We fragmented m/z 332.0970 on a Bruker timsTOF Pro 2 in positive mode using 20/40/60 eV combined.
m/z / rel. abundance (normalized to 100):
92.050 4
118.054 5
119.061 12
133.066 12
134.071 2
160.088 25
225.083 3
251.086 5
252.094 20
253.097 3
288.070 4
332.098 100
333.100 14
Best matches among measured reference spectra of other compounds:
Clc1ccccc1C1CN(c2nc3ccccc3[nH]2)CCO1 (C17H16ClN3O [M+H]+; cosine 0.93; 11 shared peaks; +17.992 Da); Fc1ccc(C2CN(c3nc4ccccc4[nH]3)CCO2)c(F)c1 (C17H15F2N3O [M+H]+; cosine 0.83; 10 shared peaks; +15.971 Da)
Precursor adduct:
[M+H]+
MolecularFormula:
C17H15ClFN3O
Give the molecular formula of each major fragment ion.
288.070 C15H12ClFN3+; 252.094 C15H11FN3+; 133.066 C9H9O+
Known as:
2-[2-(2-chloro-4-fluorophenyl)morpholin-4-yl]-1H-1,3-benzodiazole
Give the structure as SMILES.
Clc1cc(F)ccc1C1CN(c2nc3ccccc3[nH]2)CCO1
